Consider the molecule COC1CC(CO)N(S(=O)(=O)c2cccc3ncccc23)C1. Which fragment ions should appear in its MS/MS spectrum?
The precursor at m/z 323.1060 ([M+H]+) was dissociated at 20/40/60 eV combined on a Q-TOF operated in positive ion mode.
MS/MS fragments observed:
    102.047 5
    128.050 4 <C9H6N+>
    129.058 60 <C9H7N+>
    130.087 5 <C6H12NO2+>
    146.061 5
    194.028 4 <C9H8NO2S+>
    210.022 5
    323.107 100 <C15H19N2O4S+>
